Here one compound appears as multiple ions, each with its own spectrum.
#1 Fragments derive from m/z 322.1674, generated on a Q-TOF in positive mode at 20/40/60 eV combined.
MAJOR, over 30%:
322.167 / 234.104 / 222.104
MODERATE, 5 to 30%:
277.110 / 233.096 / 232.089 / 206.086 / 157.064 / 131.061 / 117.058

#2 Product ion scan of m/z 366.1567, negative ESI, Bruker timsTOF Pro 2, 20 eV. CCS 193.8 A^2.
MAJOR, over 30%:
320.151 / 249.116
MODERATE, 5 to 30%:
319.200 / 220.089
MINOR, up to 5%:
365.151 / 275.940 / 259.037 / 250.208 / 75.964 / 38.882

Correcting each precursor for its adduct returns 321.1601 from 322.1674 as [M+H]+, 321.1585 from 366.1567 as [M+HCOO]-.
Molecular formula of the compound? C18H19N5O. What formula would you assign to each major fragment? from the [M+H]+ precursor, 277.110 C16H13N4O+, 234.104 C15H12N3+, 232.089 C15H10N3+, 222.104 C14H12N3+. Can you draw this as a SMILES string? c1ccc(-n2cc(CNC(=O)NCC)c(-c3ccncc3)n2)cc1. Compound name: 3-ethyl-1-{[1-phenyl-3-(pyridin-4-yl)-1H-pyrazol-4-yl]methyl}urea.
